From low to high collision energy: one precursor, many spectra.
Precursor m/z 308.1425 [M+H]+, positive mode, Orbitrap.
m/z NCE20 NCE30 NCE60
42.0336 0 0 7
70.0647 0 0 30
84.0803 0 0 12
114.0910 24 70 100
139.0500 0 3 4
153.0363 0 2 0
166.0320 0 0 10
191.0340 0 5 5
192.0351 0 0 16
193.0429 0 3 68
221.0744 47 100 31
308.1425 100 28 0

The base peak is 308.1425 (C15H22N3O2S+) when the collision energy is low and 114.0910 (C6H12NO+) when it is high.
FORMULA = C15H21N3O2S
SMILES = CCOc1ccc2nc(NCCN3CCOCC3)sc2c1
